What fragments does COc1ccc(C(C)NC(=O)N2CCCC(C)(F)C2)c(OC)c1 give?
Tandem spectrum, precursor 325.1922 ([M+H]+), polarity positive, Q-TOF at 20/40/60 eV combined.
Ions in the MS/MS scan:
# mass/charge	int	Annotation
79.055	73
81.071	93	C6H9+
103.055	56	C8H7+
105.071	103
144.082	1000	C7H11FNO+
165.092	518
167.119	54
187.125	359	C9H16FN2O+
CCS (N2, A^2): 177.7
